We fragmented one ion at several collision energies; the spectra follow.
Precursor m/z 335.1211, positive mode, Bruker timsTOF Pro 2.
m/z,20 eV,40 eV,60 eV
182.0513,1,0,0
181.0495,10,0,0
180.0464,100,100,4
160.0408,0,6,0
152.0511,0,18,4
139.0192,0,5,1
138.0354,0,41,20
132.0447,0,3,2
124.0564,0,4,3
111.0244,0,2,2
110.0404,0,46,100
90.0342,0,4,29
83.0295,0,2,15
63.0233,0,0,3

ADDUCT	[M+H]+
FORMULA	C17H16F2N2O3
SMILES	CCOc1ccc(F)cc1NC(=O)c1ccc(F)c(NC(C)=O)c1
